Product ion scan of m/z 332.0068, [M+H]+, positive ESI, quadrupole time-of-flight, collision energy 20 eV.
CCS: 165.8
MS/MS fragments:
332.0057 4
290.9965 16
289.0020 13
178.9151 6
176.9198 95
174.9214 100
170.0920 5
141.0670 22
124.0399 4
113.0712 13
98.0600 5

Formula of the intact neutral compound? C11H14BrN3O2S. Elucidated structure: NC(=O)C1CCN(C(=O)NCc2cc(Br)cs2)C1. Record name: N1-[(4-bromothiophen-2-yl)methyl]pyrrolidine-1,3-dicarboxamide.
